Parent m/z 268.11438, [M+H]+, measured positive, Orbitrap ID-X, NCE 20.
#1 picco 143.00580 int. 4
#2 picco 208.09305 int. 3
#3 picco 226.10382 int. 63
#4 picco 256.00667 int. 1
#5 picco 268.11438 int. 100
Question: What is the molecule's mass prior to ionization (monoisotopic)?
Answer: 267.1071
Question: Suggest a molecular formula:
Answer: C14H15F2NO2
Question: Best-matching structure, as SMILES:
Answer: C1CC(C(=O)c2ccc(F)cc2F)CCN1C(C)=O
